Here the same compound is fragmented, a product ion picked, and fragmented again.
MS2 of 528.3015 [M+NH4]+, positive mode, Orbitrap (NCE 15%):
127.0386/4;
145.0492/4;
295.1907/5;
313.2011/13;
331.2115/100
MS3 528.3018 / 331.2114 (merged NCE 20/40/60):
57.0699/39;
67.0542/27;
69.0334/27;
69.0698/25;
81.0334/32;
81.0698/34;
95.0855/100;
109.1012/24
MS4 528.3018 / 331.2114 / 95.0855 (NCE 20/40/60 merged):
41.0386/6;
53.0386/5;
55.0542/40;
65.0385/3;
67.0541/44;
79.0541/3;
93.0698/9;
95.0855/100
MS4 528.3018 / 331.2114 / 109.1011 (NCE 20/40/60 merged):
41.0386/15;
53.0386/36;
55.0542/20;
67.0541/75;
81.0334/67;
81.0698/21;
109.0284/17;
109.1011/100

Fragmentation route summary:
C23H46NO12+, minus C6H15NO6 gives C17H31O6+, minus C10H20O6 gives C7H11+
C23H46NO12+, minus C6H15NO6 gives C17H31O6+, minus C9H18O6 gives C8H13+
- Formula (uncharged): C23H42O12
- Class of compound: Saccharolipids
- Structure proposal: CC(C)CCCCCCCC(=O)OCC1OC(OC2OC(CO)C(O)C(O)C2O)C(O)C(O)C1O
